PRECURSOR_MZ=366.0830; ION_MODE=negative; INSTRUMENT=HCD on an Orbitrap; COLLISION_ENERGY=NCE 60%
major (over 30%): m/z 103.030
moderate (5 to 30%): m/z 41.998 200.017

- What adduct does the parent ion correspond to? [M-H]-
- Neutral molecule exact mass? 367.0903
- Molecular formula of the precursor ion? C18H13FN5OS-
- Fragment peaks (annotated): 200.017 C11H6NOS-, 103.030 C6H3N2-, 41.998 CNO-
- What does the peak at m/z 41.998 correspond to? CNO-
- What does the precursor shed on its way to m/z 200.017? C7H7FN4
- Structurally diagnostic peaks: 41.998 = cyanate
- Formula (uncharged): C18H14FN5OS
- Total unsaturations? 14
- What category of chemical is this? Anilides
- functional_groups: amide, nitrile, thioether, benzene ring, pyridine, aryl fluoride
- Elucidated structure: CC1(c2cc(NC(=O)c3ccc(C#N)cn3)ccc2F)C=CSC(N)=N1
- Known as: Atabecestat
